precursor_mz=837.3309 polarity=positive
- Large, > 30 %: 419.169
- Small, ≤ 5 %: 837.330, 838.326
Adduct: [2M+H]+
Formula: C21H21F3N4O2
Precursor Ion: C42H43F6N8O4+
Rdbe: 12
Instrument: Bruker timsTOF Pro 2
Collision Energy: 20 eV
Ccs: 263.2
